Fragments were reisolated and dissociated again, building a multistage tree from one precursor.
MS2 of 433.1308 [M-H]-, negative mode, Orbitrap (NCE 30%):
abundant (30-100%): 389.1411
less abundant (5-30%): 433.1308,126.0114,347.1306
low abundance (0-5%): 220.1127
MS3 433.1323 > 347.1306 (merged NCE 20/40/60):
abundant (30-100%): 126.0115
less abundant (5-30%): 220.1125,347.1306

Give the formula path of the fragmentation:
C25H22ClN2O3- -(C3H2O3)-> C22H20ClN2-
formula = C25H23ClN2O3
smiles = c1(-c2ccc3c(c2)C(Nc2ccc(Cl)cc2)CC(C)N3C(C)=O)ccc(C(=O)O)cc1
